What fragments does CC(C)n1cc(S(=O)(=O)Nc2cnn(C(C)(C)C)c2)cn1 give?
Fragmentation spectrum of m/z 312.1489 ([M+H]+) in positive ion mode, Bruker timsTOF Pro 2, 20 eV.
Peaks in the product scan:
{"msms": [[256.0867,1.000],[214.0396,0.036],[175.0539,0.099],[173.0382,0.064],[157.0433,0.052]]}
Collision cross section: 181.2
